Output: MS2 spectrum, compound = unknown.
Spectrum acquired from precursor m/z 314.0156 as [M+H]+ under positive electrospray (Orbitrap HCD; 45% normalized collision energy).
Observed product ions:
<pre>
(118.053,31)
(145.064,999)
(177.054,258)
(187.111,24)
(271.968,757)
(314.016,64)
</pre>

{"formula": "C11H12IN3", "smiles": "CC(C)Nc1ncnc2ccc(I)cc12"}
